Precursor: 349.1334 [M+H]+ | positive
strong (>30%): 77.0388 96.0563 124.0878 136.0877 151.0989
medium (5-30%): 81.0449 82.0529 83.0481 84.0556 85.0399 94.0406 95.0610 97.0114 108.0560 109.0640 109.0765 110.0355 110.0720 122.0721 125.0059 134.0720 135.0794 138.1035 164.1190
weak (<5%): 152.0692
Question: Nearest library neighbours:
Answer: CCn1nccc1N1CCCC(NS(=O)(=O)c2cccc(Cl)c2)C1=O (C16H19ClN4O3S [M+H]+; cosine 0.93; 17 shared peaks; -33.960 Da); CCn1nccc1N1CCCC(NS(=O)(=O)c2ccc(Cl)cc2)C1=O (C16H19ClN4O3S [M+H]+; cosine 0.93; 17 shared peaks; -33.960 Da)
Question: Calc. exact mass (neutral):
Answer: 348.1256
Question: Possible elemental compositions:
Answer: C15H28Cl2F2S (+1.3 ppm), C16H20N4O3S (+1.5 ppm), C14H27Cl2FO4 (-2.6 ppm), C22H21O2P (-5.2 ppm); 86 CHNOPSFCl formulas within 10 ppm
Question: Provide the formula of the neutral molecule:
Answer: C16H20N4O3S
Question: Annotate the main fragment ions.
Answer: 151.0989 C7H11N4+; 136.0877 C7H10N3+; 124.0878 C6H10N3+; 96.0563 C4H6N3+; 77.0388 C6H5+
Question: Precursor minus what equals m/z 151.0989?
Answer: C9H10O3S
Question: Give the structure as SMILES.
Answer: CCn1nccc1N1CCCC(NS(=O)(=O)c2ccccc2)C1=O
Question: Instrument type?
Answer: Bruker timsTOF Pro 2
Question: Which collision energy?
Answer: 60 eV
Question: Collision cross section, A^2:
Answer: 178.5
